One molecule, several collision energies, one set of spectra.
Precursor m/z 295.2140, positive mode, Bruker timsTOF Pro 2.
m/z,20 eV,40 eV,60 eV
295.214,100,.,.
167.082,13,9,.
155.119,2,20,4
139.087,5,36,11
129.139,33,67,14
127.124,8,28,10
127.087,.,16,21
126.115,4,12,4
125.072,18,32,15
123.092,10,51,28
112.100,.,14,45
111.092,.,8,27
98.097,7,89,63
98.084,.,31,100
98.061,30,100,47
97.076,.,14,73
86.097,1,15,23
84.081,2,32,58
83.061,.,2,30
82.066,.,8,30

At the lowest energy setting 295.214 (C15H27N4O2+) is the base peak; at the highest, 98.084 (C5H10N2+) is.
Q: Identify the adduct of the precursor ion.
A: [M+H]+
Q: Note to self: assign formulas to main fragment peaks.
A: 167.082 C8H11N2O2+, 155.119 C8H15N2O+, 139.087 C7H11N2O+, 129.139 C7H17N2+, 127.124 C7H15N2+, 127.087 C6H11N2O+, 126.115 C7H14N2+, 125.072 C6H9N2O+
Q: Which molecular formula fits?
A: C15H26N4O2
Q: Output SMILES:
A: CCC1CN(C)CCN1C(=O)COc1c(C)nn(C)c1C
Q: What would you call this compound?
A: 1-(2-ethyl-4-methylpiperazin-1-yl)-2-[(1,3,5-trimethyl-1H-pyrazol-4-yl)oxy]ethan-1-one
